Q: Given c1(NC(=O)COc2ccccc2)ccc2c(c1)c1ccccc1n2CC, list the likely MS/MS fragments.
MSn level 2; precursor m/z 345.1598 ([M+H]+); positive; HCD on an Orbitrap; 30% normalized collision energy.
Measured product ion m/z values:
345.159 : 22 C22H21N2O2+;
252.126 : 89 C16H16N2O+;
251.118 : 53 C16H15N2O+;
224.130 : 2 C15H16N2+;
223.123 : 100 C15H15N2+;
223.085 : 6;
222.079 : 89 C14H10N2O+;
217.145 : 3;
211.123 : 13 C14H15N2+;
210.115 : 87 C14H14N2+;
209.107 : 6 C14H13N2+;
208.112 : 17;
119.049 : 7 C8H7O+;
107.049 : 16 C7H7O+
